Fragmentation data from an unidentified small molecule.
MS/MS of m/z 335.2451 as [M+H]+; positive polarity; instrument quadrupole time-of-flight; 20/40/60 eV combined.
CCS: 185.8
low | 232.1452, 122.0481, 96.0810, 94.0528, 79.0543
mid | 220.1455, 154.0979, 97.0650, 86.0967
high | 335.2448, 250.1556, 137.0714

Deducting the [M+H]+ adduct from the precursor gives 335.2451 - 1.0073 = 334.2378 Da.
For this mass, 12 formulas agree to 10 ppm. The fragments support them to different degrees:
C18H30N4O2 +2.8 ppm, 100%
C13H31ClN8 +5.4 ppm, 95%
C13H28F2N8 -8.0 ppm, 71%
C18H30N4O2 was retained as the molecular formula: +2.8 ppm, RDBE 6, best fragment agreement.
Interpretation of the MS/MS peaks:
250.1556 C13H20N3O2+, loss of piperidine (C5H11N)
154.0979 C7H12N3O+, loss of C11H19NO
137.0714 C7H9N2O+, loss of C11H22N2O
97.0650 C6H9O+, loss of C12H22N4O
86.0967 C5H12N+, loss of C13H19N3O2
Fragment-to-structure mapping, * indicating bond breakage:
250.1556 *C1(CNC(=O)c2cc(C(C)C)[nH]n2)CCOCC1
154.0979 *NC(=O)c1cc(C(C)C)[nH]n1
137.0714 *C(=O)c1cc(C(C)C)[nH]n1
97.0650 *CC1(*)CCOCC1
We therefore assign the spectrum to O1CCC(CNC(=O)c2cc(C(C)C)[nH]n2)(N2CCCCC2)CC1, a compound of formula C18H30N4O2.
